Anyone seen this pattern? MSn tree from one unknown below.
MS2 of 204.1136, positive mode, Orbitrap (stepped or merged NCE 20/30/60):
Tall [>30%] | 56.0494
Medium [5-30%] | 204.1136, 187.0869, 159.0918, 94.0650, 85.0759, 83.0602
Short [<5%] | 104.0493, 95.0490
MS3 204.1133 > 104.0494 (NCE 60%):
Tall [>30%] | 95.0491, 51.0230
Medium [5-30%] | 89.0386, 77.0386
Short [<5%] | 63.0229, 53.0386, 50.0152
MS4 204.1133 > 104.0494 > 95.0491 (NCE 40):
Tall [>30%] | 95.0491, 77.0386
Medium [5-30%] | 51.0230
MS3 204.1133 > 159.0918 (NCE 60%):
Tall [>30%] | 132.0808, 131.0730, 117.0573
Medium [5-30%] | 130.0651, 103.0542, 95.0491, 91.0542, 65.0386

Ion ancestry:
C11H14N3O+ -(CH3NO)-> C10H11N2+
Q: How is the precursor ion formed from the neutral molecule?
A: [M+H]+
Q: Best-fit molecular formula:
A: C11H13N3O
Q: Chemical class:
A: Pyrazoles
Q: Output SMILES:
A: Cc1c(N)c(=O)n(-c2ccccc2)n1C
Q: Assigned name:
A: 4-Aminoantipyrine
